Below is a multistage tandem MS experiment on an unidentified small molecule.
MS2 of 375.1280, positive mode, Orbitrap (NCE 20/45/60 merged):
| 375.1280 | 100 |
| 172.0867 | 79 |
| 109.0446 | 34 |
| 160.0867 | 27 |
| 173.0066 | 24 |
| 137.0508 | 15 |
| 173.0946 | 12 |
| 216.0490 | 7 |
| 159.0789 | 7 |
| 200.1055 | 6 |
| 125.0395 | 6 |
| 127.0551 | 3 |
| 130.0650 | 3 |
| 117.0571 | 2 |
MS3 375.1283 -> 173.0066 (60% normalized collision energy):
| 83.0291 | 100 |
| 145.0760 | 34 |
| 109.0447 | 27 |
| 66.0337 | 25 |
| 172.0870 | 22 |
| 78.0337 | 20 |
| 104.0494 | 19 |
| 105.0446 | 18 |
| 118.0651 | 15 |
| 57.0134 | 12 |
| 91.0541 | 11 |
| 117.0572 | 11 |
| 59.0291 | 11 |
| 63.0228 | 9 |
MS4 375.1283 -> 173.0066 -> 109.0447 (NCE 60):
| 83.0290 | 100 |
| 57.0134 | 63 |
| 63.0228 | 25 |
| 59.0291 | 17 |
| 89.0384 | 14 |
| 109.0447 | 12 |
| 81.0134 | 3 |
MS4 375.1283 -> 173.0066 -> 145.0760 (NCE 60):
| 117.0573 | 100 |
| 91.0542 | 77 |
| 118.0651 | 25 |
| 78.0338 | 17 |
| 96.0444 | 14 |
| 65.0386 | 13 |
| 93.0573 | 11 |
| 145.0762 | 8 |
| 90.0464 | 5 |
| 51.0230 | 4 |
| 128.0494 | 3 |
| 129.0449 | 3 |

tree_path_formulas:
C18H20FN4O2S+ -(C11H14N4)-> C7H6FO2S+ -(O2S)-> C7H6F+
1. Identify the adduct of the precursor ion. [M+H]+
2. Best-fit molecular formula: C18H19FN4O2S
3. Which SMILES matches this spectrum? Cc1cc(F)ccc1S(=O)(=O)NCCn1nc(-c2cccnc2)cc1C
